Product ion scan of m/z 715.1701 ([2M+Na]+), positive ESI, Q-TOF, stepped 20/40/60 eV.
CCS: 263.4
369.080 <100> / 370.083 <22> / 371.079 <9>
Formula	C16H15FN4O2S
Rdbe	11
